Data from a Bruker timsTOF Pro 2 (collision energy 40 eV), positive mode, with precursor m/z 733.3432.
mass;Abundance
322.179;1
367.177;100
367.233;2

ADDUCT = [2M+H]+
NEUTRAL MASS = 366.1692
FORMULA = C20H22N4O3
FRAGMENTS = 367.177 C20H23N4O3+
